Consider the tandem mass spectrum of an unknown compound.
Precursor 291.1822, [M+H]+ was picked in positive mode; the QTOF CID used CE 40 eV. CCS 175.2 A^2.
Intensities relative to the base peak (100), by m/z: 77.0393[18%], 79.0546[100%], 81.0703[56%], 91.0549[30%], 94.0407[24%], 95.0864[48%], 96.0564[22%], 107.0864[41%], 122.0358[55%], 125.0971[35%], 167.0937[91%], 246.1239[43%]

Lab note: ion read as [M+H]+, so M = 291.1822 - 1.0073 = 290.1749 Da.
Tolerance 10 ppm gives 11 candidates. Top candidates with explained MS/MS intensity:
C8H22N10S -0.1 ppm, 84%
C15H22N4O2 +2.2 ppm, 100%
C13H27N2O3P -3.5 ppm, 70%
C10H23ClN8 +5.2 ppm, 81%
C8H19FN10O +7.5 ppm, 90%
The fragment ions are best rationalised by C15H22N4O2 (delta +2.2 ppm, RDBE 7).
Breaking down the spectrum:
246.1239 C13H16N3O2+, loss of dimethylamine or ethylamine (C2H7N)
167.0937 C7H11N4O+, loss of C8H12O
122.0358 C5H4N3O+, loss of C10H19NO
107.0864 C8H11+, loss of C7H12N4O2
95.0864 C7H11+, loss of C8H12N4O2
81.0703 C6H9+, loss of C9H14N4O2
79.0546 C6H7+, loss of C9H16N4O2
Fragments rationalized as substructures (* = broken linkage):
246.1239 *C(=O)c1ccc(NC2CCCC3OCCC23)nn1
167.0937 *Nc1ccc(C(=O)NCC)nn1
Correct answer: C1(Nc2ccc(C(=O)NCC)nn2)CCCC2OCCC12 with formula C15H22N4O2
